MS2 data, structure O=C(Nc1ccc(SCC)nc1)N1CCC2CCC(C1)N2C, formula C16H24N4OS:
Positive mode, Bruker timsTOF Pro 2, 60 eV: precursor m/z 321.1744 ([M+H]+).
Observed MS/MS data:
68.050:91[C4H6N+] 70.066:96[C4H8N+] 77.038:120[C6H5+] 79.054:354[C6H7+] 81.070:478[C6H9+] 82.065:225[C5H8N+] 94.065:138[C6H8N+] 95.060:97[C5H7N2+] 96.081:398[C6H10N+] 98.097:360[C6H12N+] 99.056:261[C4H7N2O+] 111.056:299 112.113:103[C7H14N+] 113.072:146 113.108:353[C6H13N2+] 119.024:813[C6H3N2O+] 125.071:94 141.139:238[C8H17N2+] 153.012:999[C6H5N2OS+] 181.044:127[C8H9N2OS+]
Collision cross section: 182.8
